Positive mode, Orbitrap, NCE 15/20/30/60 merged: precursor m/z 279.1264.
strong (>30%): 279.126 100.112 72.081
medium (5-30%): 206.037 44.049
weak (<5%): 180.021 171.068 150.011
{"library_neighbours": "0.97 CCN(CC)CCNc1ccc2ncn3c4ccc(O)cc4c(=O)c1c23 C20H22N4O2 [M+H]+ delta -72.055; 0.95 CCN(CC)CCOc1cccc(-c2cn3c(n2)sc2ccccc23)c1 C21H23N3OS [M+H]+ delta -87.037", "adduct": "[M+H]+", "neutral_mass": "278.1186", "candidate_formulas": "C15H19ClN2O (+1.9 ppm), C13H24ClO2P (-4.0 ppm), C14H24Cl2O (-4.7 ppm); 12 CHNOPSFCl formulas within 5 ppm", "formula": "C15H19ClN2O", "name": "2-((5-Chloroquinolin-8-yl)oxy)-N,N-diethylethan-1-amine", "smiles": "CCN(CC)CCOc1ccc(Cl)c2cccnc12"}
